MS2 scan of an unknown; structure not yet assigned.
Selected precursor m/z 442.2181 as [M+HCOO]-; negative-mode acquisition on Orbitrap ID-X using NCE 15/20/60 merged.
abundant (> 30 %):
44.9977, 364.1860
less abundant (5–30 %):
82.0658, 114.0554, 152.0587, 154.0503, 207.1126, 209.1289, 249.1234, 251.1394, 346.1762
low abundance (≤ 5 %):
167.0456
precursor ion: C20H32N3O8-
formula: C19H31N3O6
class: Amino acids, peptides, and analogues
smiles: CCCNC(=O)C1OC1C(=O)NC(C(=O)N1CCCC1C(=O)OC)C(C)CC
